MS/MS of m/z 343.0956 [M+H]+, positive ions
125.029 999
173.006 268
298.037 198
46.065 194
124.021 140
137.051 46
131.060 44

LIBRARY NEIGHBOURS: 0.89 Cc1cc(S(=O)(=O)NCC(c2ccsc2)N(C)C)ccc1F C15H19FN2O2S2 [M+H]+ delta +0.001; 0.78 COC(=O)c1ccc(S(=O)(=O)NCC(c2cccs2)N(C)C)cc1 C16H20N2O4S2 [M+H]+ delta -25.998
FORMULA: C17H15ClN4O2
SMILES: c1(C#N)cccc(C(=O)N2CCC(Oc3ncc(Cl)cn3)CC2)c1
INSTRUMENT: Orbitrap ID-X
COLLISION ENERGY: 30% (normalized)
